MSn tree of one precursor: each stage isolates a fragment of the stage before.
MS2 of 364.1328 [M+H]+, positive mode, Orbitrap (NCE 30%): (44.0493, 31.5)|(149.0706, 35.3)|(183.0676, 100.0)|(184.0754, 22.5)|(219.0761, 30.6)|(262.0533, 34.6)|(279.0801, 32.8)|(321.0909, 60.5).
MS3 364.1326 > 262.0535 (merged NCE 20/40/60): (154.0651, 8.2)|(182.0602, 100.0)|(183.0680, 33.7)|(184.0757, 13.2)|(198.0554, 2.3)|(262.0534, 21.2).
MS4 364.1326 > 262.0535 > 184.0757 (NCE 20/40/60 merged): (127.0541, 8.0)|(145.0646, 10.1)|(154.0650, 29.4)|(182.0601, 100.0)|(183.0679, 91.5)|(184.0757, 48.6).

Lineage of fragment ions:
C17H22N3O4S+ -(C4H10N2O)-> C13H12NO3S+ -(CH2O2S)-> C12H10NO+
formula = C17H21N3O4S
smiles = CC(N)CC(=O)NCc1cccnc1Oc1cccc(S(C)(=O)=O)c1
